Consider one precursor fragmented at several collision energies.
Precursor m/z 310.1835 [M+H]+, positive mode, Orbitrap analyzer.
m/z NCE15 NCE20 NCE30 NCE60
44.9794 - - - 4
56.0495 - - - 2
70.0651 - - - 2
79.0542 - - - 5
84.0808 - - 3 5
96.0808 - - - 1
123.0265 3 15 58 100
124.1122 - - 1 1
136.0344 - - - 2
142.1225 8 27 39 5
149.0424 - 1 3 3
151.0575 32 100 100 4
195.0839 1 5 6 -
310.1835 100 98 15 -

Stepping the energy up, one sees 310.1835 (C17H28NO2S+) lose its lead to 123.0265 (C7H7S+).
Question: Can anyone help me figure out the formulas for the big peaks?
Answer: 151.0575 C9H11S+; 142.1225 C8H16NO+; 123.0265 C7H7S+
Question: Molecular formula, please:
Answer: C17H27NO2S
Question: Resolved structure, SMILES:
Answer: Cc1ccc(SCCOCCN2CC(C)OC(C)C2)cc1
